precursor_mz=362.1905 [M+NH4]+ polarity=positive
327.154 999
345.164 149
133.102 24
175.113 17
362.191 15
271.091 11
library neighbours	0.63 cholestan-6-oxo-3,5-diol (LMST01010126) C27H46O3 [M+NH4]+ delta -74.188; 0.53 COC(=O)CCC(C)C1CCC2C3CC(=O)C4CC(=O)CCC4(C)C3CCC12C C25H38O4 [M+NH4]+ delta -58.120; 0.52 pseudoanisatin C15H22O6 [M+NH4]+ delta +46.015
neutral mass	344.1558
candidate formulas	C19H24N2O2S (+2.4 ppm), C24H21FO (-2.8 ppm), C18H26ClFO3 (+3.6 ppm); 63 CHNOPSFCl formulas within 10 ppm
formula	C19H24N2O2S
fragments	345.164 C19H25N2O2S+; 327.154 C19H23N2OS+
neutral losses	H3N (ammonia from the adduct) to 345.164
smiles	CCc1cc(C#N)c(NC(=O)CC23CC4CC(CC(O)(C4)C2)C3)s1
instrument	Bruker timsTOF Pro 2
collision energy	20 eV
ccs	189.2
